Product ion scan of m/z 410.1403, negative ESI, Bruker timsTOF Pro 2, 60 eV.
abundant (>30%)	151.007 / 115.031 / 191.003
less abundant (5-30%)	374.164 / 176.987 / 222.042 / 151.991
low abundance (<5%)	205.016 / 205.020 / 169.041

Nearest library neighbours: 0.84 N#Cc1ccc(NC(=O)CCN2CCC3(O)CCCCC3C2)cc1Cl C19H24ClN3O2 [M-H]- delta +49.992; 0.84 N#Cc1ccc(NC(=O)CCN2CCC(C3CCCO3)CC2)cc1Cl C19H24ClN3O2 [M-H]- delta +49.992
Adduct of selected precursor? [M+Cl]-
Neutral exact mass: 375.1714
Best-fit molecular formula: C20H26ClN3O2
Composition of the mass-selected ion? C20H26Cl2N3O2-
Identify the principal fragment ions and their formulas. 374.164 C20H25ClN3O2-; 151.007 C7H4ClN2-; 115.031 C7H3N2-
Double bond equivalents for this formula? 9
Best-matching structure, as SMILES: c1cc(C#N)c(Cl)cc1NC(=O)CCN1CCC(OC2CCCC2)CC1
Compound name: N-(3-chloro-4-cyanophenyl)-3-[4-(cyclopentyloxy)piperidin-1-yl]propanamide
